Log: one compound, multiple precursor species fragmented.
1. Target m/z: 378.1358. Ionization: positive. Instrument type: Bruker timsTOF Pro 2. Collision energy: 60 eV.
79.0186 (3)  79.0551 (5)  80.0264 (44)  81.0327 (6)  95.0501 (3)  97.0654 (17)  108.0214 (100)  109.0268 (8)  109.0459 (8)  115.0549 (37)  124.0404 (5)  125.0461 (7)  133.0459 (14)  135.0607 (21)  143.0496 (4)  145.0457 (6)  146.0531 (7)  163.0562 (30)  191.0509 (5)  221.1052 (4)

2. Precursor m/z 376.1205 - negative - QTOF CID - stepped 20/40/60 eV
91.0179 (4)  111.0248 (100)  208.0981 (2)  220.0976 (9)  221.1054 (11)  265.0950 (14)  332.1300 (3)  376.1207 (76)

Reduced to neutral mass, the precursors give 377.1285 from 378.1358 as [M+H]+, 377.1278 from 376.1205 as [M-H]-.
Formula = C19H20FNO6
Fragments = from the [M+H]+ precursor, 163.0562 C10H8FO+, 146.0531 C10H7F+, 145.0457 C10H6F+, 109.0459 C7H6F+, 97.0654 C6H9O+
Smiles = O=C(NC(C(=O)O)C1CCCOC1)c1ccc(COc2ccc(F)cc2)o1
Name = 2-({5-[(4-fluorophenoxy)methyl]furan-2-yl}formamido)-2-(oxan-3-yl)acetic acid
